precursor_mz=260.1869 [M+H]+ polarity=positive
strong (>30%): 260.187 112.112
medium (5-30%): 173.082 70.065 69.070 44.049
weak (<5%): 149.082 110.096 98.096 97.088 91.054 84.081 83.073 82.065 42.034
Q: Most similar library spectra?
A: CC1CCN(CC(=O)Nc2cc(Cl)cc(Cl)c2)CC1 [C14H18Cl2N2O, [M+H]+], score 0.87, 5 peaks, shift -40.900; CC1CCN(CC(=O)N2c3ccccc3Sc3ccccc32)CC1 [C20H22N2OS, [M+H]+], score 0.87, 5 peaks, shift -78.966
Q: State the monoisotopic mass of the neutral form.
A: 259.1797
Q: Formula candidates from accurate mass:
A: C14H21N5 (-0.3 ppm), C11H22FN5O (-4.7 ppm), C13H25NO4 (+4.9 ppm)
Q: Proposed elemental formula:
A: C14H21N5
Q: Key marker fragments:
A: 84.081 = tetrahydropyridinium (piperidine type)
Q: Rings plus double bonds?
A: 7
Q: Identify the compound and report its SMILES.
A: CC1CCN(C)CC1N(C)c1ncnc2[nH]ccc12
Q: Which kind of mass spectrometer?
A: Orbitrap ID-X, MSn scans merged into one pseudo-MS2
Q: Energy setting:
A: merged NCE 20/40/45/60
